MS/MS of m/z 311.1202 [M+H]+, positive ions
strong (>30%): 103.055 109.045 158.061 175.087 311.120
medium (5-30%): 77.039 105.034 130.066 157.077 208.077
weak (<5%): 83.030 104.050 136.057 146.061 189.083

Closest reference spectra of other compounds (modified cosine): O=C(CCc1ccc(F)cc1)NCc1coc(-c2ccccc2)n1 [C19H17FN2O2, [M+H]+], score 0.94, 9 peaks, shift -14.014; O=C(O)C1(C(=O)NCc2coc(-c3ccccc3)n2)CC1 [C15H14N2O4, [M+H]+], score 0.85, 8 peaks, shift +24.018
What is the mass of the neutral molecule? 310.1118
Possible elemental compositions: C15H16F2N2O3 (+0.1 ppm), C18H15FN2O2 (+3.8 ppm), C11H23N2O4PS (+4.2 ppm), C10H20ClFN6S (-4.3 ppm), C23H15F (-9.2 ppm); 47 CHNOPSFCl formulas within 10 ppm
Based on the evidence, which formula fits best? C18H15FN2O2
Loss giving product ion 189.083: C7H6O2
Inferred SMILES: O=C(Cc1ccccc1F)NCc1coc(-c2ccccc2)n1
MS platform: Bruker timsTOF Pro 2
Energy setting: 20/40/60 eV combined
